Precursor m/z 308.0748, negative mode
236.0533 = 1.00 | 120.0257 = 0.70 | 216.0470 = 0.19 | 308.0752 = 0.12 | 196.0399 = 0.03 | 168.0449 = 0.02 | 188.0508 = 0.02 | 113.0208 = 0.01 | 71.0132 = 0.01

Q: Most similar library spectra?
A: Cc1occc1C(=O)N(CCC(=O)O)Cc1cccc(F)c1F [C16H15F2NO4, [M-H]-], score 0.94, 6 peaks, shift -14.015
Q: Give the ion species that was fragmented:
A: [M-H]-
Q: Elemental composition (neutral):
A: C15H13F2NO4
Q: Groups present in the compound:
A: carboxylic acid, amide, benzene ring, furan, aryl fluoride
Q: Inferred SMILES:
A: O=C(O)CCN(Cc1cccc(F)c1F)C(=O)c1ccoc1
Q: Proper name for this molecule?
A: 3-{N-[(2,3-difluorophenyl)methyl]-1-(furan-3-yl)formamido}propanoic acid
Q: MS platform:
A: Bruker timsTOF Pro 2
Q: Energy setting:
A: 20 eV
Q: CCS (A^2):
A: 169.0
